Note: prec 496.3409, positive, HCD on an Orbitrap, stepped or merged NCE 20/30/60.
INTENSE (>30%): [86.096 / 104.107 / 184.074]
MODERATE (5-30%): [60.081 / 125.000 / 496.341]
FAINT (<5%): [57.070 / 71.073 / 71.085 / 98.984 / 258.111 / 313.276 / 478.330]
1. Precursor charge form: [M]+
2. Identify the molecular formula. C24H51NO7P+
3. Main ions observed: 184.074 C5H15NO4P+; 104.107 C5H14NO+; 86.096 C5H12N+
4. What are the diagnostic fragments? 184.074 = phosphocholine head group, 104.107 = choline, 60.081 = protonated trimethylamine, 57.070 = butyl cation
5. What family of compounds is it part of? Lipids and lipid-like molecules > Glycerophospholipids > Glycerophosphocholines
6. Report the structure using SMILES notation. C(OC(=O)CCCCCCCCCCCCCCC)C(O)COP(=O)(O)OCC[N+](C)(C)C
